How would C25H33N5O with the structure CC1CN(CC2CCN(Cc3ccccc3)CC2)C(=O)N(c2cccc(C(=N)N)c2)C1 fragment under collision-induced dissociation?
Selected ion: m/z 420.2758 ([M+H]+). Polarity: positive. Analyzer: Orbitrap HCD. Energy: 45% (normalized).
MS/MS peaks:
ProductMz  relative abundance
91.054  100
188.144  77
98.096  23
96.080  18
228.113  12
296.177  7
313.204  7
403.251  4
